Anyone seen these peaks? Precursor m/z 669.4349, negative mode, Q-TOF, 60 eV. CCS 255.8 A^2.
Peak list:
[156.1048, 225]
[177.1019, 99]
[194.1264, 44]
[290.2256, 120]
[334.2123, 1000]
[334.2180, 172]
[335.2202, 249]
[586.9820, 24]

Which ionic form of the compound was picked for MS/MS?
[2M-H]-
Provide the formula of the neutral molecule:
C18H29N3O3
Name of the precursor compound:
3-{1-[2-methyl-3-(1,3,5-trimethyl-1H-pyrazol-4-yl)propanoyl]piperidin-3-yl}propanoic acid
Which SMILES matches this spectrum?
Cc1nn(C)c(C)c1CC(C)C(=O)N1CCCC(CCC(=O)O)C1
